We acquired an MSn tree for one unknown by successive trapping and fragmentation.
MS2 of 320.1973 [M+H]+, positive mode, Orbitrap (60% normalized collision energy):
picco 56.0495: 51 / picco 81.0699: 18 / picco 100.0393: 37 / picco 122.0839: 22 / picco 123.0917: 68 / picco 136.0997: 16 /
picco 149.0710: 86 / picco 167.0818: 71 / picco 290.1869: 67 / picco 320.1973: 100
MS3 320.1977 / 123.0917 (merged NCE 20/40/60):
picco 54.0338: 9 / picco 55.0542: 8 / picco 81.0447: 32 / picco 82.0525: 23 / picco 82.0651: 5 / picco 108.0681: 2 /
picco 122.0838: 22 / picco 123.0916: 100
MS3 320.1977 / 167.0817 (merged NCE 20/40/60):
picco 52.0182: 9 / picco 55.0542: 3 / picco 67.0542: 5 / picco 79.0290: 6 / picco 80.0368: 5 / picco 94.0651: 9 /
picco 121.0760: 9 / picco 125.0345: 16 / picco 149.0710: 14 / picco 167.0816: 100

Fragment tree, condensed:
C17H26N3O3+, minus C10H15NO3 gives C7H11N2+
formula	C17H25N3O3
smiles	O=C(c1cnc2n1CCCC2)N1CCOC2(CCOCC2)CC1
